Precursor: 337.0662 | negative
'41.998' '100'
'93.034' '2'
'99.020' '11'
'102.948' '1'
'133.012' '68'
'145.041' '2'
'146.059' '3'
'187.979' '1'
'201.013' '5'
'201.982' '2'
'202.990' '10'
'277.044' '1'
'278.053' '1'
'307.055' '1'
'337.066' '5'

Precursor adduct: [M-H]-
Formula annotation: C18H14N2O3S
Molecular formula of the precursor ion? C18H13N2O3S-
Fragmentation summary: 201.013 C10H5N2OS-; 41.998 CNO-
Hallmark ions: 41.998 = cyanate
Can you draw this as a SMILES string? COC(=O)Nc1nc(-c2ccccc2)c(C(=O)c2ccccc2)s1
MS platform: Orbitrap ID-X
Which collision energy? 45% (normalized)
